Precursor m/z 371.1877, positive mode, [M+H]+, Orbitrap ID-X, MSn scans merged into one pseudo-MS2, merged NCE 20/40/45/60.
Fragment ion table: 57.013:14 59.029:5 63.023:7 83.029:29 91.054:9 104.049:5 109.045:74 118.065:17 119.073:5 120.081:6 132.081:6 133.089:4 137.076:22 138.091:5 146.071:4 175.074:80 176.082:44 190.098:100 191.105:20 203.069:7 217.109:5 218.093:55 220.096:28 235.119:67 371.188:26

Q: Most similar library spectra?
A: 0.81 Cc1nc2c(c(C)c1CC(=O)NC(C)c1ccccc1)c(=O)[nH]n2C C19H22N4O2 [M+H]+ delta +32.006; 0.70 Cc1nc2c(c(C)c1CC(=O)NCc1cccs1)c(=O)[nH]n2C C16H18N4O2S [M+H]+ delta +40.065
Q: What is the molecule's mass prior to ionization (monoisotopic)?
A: 370.1805
Q: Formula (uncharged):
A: C20H23FN4O2
Q: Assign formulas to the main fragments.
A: 190.098 C10H12N3O+, 175.074 C9H9N3O+, 109.045 C7H6F+
Q: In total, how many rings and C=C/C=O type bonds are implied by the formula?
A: 11
Q: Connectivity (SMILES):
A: Fc1ccc(C(C)(C)NC(=O)Cc2c(C)nc3c(c2C)c(=O)[nH]n3C)cc1
